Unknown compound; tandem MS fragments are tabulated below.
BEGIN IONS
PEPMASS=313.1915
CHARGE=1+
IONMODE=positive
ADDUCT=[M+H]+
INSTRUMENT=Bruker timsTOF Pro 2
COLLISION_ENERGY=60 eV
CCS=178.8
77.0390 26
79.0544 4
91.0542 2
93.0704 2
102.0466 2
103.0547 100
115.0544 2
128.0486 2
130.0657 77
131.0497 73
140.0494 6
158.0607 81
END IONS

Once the [M+H]+ adduct is accounted for, M = 313.1915 - 1.0073 = 312.1842 Da.
Candidates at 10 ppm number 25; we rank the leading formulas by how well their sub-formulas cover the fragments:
C19H24N2O2 +1.4 ppm, 98%
C12H21FN8O +6.4 ppm, 76%
C12H24N8S -0.8 ppm, 57%
Fragment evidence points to C19H24N2O2; deviation +1.4 ppm, 9 rings plus double bonds.
Explaining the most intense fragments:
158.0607 C10H8NO+, loss of C9H17NO
140.0494 C10H6N+, loss of C9H19NO2
130.0657 C9H8N+, loss of C10H17NO2
79.0544 C6H7+, loss of C13H18N2O2
77.0390 C6H5+, loss of C13H20N2O2; phenyl
The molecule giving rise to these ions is O=c1[nH]cc(CNCC2(C3(O)CCC3)CCC2)c2ccccc12 (C19H24N2O2).
